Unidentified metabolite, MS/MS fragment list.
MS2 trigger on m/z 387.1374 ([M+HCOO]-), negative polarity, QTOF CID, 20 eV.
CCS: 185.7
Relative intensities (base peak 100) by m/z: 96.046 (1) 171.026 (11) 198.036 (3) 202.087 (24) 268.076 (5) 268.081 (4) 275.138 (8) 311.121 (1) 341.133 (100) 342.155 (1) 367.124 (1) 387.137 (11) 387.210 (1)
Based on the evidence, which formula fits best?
C16H20F2N2O4
Top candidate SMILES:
O1c2cccc(CN3CCCC(O)(CC(=O)NC)C3)c2OC1(F)F
Which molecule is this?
2-{1-[(2,2-difluoro-1,3-dioxaindan-4-yl)methyl]-3-hydroxypiperidin-3-yl}-N-methylacetamide
